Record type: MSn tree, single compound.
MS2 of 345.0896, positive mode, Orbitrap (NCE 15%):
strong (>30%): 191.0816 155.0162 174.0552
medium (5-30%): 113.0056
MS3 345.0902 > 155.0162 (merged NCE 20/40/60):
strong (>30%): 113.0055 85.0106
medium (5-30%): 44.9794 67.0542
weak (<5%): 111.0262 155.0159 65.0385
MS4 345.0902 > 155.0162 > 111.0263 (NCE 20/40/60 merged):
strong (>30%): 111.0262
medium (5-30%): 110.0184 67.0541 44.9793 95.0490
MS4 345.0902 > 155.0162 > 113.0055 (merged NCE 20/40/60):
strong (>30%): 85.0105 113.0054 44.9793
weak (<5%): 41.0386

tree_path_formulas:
C17H17N2O4S+ -(C10H10N2O2)-> C7H7O2S+ -(CO2)-> C6H7S+
C17H17N2O4S+ -(C10H10N2O2)-> C7H7O2S+ -(C2H2O)-> C5H5OS+
How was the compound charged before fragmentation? [M+H]+. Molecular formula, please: C17H16N2O4S. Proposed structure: O=C(O)CC(NC(=O)c1ccc2c(c1)CCC(=O)N2)c1cccs1.
